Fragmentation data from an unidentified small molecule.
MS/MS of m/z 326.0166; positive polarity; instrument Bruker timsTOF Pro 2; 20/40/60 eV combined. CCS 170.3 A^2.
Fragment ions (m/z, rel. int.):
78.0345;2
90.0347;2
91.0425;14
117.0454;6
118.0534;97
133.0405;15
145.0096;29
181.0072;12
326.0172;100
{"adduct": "[M+H]+", "fragments": "181.0072 C7H5N2O2S+", "formula": "C13H9ClFN3O2S", "rdbe": "10", "groups": "aniline nitrogen; sulfonamide; benzene ring; pyridine; aryl fluoride; aryl chloride", "smiles": "c1ccnc2[nH]cc(S(=O)(=O)Nc3ccc(Cl)cc3F)c12", "name": "N-(4-chloro-2-fluorophenyl)-1H-pyrrolo[2,3-b]pyridine-3-sulfonamide"}
